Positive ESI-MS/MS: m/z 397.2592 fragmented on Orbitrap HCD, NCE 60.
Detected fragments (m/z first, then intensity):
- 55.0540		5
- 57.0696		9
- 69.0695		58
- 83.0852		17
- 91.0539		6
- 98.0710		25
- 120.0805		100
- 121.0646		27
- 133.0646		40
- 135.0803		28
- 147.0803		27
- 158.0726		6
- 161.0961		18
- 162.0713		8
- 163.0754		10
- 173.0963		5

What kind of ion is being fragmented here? [M+H]+. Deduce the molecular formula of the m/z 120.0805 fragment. C8H10N+. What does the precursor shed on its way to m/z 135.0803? C14H22N4O. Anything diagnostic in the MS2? 120.0805 = phenylalanine immonium, 91.0539 = benzyl/tropylium, 57.0696 = butyl cation. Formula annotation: C23H32N4O2. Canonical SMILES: CC(C)C1CCC(C(=O)NC(Cc2ccccc2)C(=O)Nc2cnn(C)c2)CC1.
